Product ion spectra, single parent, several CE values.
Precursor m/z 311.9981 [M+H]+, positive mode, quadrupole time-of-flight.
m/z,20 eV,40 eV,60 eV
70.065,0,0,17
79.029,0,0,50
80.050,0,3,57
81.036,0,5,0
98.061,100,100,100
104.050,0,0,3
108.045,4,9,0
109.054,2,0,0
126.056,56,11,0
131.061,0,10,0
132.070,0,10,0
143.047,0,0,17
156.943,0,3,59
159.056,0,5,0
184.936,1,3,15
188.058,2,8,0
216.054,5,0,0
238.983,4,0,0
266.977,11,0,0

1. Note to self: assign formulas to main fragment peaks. 266.977 C10H8BrN2O2+; 184.936 C5H2BrN2O+; 98.061 C5H8NO+; 80.050 C5H6N+; 70.065 C4H8N+
2. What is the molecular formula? C11H10BrN3O3
3. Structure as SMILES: NC(=O)C1(c2nc(-c3ccc(Br)o3)no2)CCC1
